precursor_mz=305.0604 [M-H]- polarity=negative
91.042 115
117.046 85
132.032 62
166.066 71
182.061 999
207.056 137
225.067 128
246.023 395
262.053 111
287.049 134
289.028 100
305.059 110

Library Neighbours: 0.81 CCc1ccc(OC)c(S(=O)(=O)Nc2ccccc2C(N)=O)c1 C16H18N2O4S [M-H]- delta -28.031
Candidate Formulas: C14H14N2O4S (+0.8 ppm), C8H16F2N2O6S (-6.7 ppm), C10H10N8O2S (+9.6 ppm); 71 CHNOPSFCl formulas within 10 ppm
Formula: C14H14N2O4S
Fragments: 289.028 C13H9N2O4S-; 287.049 C14H11N2O3S-; 262.053 C13H12NO3S-; 246.023 C12H8NO3S-; 91.042 C6H5N-
Smiles: COc1ccccc1S(=O)(=O)Nc1ccccc1C(N)=O
Instrument: Bruker timsTOF Pro 2
Collision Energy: 40 eV
Ccs: 163.4
